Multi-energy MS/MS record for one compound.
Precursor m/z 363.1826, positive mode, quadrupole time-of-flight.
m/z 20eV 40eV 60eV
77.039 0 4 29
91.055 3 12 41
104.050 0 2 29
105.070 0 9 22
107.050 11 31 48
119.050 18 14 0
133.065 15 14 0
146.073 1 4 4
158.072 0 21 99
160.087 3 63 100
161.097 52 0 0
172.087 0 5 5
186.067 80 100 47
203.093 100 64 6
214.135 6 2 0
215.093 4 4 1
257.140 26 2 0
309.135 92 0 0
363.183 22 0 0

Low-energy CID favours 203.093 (C10H11N4O+), whereas high-energy CID favours 160.087 (C9H10N3+).
Fragmented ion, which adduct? [M+H]+. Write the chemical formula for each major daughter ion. 309.135 C17H17N4O2+; 203.093 C10H11N4O+; 186.067 C10H8N3O+; 161.097 C11H13O+; 160.087 C9H10N3+; 158.072 C9H8N3+; 133.065 C9H9O+; 119.050 C8H7O+. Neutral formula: C21H22N4O2. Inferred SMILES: Cn1cnc(-c2ccc(C(=O)NCc3ccccc3OCC3CC3)cc2)n1.
